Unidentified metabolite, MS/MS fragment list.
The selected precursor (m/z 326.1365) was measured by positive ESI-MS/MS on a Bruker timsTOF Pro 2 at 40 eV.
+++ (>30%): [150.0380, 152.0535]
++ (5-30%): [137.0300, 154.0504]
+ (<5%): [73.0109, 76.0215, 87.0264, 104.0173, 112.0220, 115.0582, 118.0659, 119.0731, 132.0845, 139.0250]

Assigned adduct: [M+H]+. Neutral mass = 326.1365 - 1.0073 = 325.1292 Da.
10 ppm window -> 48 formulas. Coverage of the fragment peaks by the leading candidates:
C10H18F3N7S -1.3 ppm, 100%
C15H23N3OS2 +3.0 ppm, 100%
C17H21F2NOS -6.1 ppm, 100%
Equally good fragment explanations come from C15H23N3OS2 and C10H18F3N7S. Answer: C15H23N3OS2, with +3.0 ppm error and RDBE 6.
Peak-by-peak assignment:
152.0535 C8H10NS+, loss of C7H14N2OS
150.0380 C8H8NS+, loss of C7H16N2OS
137.0300 C7H7NS+, loss of C8H17N2OS
132.0845 C6H14NS+, loss of C9H10N2OS
115.0582 C6H11S+, loss of C9H13N3OS
112.0220 C5H6NS+, loss of C10H18N2OS
87.0264 C4H7S+, loss of C11H17N3OS
Substructure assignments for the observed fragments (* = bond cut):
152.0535 *C(c1ncc(C)s1)C1CC1
150.0380 *C(c1ncc(C)s1)C1CC1
137.0300 *c1cnc(C(*)C2CC2)s1
132.0845 *N1CCSC(C)C1C
We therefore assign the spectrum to C1CC1C(NC(=O)N1CCSC(C)C1C)c1ncc(C)s1, a compound of formula C15H23N3OS2.
